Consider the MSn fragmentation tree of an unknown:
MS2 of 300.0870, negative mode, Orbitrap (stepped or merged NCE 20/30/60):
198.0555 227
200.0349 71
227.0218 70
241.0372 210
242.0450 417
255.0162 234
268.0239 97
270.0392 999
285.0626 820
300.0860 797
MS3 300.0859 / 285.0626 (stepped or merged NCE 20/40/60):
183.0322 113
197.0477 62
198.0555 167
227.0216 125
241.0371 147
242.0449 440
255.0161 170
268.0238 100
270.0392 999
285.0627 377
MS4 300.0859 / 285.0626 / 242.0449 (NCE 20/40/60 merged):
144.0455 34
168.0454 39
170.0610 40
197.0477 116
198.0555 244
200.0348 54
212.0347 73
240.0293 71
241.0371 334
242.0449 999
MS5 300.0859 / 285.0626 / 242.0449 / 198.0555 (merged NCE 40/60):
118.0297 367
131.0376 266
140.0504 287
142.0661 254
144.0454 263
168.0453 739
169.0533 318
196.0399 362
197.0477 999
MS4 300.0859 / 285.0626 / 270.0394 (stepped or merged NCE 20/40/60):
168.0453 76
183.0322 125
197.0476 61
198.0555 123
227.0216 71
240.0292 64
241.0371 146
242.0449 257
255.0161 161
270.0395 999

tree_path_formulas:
C16H14NO5-, minus CH3 gives C15H11NO5-, minus C2H3O gives C13H8NO4-, minus CO2 gives C12H8NO2-
C16H14NO5-, minus CH3 gives C15H11NO5-, minus CH3 gives C14H8NO5-
adduct: [M-H]-
formula: C16H15NO5
smiles: COc1cc2c(c(O)c1OC)c(=O)c1cccc(O)c1n2C
name: 1,5-dihydroxy-2,3-dimethoxy-10-methyl-9-acridone
